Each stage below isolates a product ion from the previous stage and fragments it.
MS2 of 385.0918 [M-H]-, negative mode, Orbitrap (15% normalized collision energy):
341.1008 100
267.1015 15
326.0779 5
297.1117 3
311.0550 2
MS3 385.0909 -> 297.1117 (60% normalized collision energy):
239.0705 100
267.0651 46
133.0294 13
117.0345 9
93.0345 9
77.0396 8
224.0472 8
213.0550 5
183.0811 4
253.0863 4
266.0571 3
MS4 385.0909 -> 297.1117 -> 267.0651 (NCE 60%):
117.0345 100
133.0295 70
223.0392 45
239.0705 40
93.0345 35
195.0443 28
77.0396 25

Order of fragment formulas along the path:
C20H17O8- -(C2O4)-> C18H17O4- -(C2H6)-> C16H11O4-
FORMULA	C20H18O8
SMILES	O1C(=O)C=C(c2c(OC)cc(-c3ccc(O)cc3)c(OC)c2O)C1CC(=O)O
NAME	Terphenolide
